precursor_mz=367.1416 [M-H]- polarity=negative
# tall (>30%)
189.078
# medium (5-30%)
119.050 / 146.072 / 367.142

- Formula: C19H20N4O4
- What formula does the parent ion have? C19H19N4O4-
- What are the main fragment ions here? 189.078 C9H9N4O-, 146.072 C8H8N3-, 119.050 C8H7O-
- Structural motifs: carboxylic acid; amide; benzene ring; pyrazole; pyrimidine
- Report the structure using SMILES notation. Cc1cc2ncc(C(=O)NC(C)c3ccc(OCC(=O)O)cc3)c(C)n2n1
- Instrument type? Bruker timsTOF Pro 2
- Energy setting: stepped 20/40/60 eV
- CCS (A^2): 204.4
